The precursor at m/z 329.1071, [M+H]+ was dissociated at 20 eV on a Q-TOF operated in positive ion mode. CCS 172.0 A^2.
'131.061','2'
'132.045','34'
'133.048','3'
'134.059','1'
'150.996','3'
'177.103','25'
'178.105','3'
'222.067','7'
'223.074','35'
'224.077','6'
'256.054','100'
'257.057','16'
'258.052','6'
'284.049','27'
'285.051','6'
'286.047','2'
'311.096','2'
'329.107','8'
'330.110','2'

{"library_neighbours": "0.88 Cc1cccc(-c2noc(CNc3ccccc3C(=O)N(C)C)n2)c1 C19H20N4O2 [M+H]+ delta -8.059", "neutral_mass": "328.0994", "formula": "C16H16N4O2S", "fragments": "284.049 C14H10N3O2S+, 256.054 C13H10N3OS+, 132.045 C8H6NO+", "neutral_losses": "C2H7N (dimethylamine or ethylamine) to 284.049", "smiles": "CN(C)C(=O)c1ccccc1NCc1nc(-c2cccs2)no1"}
